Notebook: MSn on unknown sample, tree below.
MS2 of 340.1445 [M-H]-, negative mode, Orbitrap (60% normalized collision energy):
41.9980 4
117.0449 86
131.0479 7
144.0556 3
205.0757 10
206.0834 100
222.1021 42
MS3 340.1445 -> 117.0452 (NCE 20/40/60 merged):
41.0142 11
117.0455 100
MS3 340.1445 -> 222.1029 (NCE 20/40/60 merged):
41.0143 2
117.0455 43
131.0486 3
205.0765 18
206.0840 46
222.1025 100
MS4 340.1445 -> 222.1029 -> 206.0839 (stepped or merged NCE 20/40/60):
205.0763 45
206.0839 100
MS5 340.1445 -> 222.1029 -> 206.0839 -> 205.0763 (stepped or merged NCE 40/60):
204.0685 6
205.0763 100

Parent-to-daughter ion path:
C22H18N3O- -(C15H13NO)-> C7H5N2-
C22H18N3O- -(C8H6O)-> C14H12N3- -(H2N)-> C14H10N2- -(H)-> C14H9N2-
Neutral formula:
C22H19N3O
Proper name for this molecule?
N-[1H-benzimidazol-2-yl(phenyl)methyl]-2-phenylacetamide
Translate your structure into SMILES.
O=C(Cc1ccccc1)NC(c1ccccc1)c1nc2ccccc2[nH]1
